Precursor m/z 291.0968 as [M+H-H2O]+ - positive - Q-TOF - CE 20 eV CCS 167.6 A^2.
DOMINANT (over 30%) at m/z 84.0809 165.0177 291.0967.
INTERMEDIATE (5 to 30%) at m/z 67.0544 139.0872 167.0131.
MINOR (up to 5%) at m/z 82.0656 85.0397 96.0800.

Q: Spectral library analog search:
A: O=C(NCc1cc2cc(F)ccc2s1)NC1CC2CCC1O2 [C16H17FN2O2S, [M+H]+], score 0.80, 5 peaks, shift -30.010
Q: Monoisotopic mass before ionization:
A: 308.0995
Q: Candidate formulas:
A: C16H21O2PS (+0.3 ppm), C15H17FN2O2S (+2.0 ppm), C14H19ClF2O3 (+3.3 ppm), C12H21ClF4S (+4.0 ppm), C12H15F3N2O4 (+5.5 ppm); 53 CHNOPSFCl formulas within 10 ppm
Q: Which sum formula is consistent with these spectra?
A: C15H17FN2O2S
Q: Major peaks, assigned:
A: 165.0177 C9H6FS+, 139.0872 C7H11N2O+, 84.0809 C5H10N+, 67.0544 C5H7+
Q: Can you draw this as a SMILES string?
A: O=C(NCc1cc2cc(F)ccc2s1)NCC1(CO)CC1
Q: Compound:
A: 1-[(5-fluoro-1-benzothiophen-2-yl)methyl]-3-{[1-(hydroxymethyl)cyclopropyl]methyl}urea
